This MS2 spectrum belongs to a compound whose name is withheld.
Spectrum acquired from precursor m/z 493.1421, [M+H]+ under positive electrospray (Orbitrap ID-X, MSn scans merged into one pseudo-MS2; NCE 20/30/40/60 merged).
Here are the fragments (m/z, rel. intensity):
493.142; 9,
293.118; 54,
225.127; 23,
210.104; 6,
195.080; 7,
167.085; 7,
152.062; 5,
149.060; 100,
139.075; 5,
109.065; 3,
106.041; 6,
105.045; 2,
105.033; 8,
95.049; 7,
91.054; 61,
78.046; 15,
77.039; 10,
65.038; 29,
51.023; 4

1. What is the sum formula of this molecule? C26H24N2O6S
2. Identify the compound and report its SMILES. COC(=O)c1sc(N2C(=O)C(=O)C(=C(O)c3ccc(OC)c(C)c3)C2c2ccc(C)cc2)nc1C
